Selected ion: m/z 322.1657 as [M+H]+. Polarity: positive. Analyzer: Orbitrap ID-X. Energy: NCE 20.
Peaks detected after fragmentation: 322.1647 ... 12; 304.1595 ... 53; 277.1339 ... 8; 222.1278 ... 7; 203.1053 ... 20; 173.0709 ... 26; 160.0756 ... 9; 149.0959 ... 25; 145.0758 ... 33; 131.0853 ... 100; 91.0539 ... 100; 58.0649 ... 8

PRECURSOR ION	C18H20N5O+
FORMULA	C18H19N5O
GROUPS	amide; aniline nitrogen; benzene ring
SMILES	Cc1ccc(NC(=O)c2nnn(Cc3ccccc3)c2N)cc1C
